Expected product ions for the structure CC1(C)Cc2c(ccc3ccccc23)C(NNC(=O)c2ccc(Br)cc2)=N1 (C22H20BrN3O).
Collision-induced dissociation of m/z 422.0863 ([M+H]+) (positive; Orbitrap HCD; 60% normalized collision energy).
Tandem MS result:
>30%: m/z 182.9435
5-30%: m/z 179.0853 191.0729 206.0966
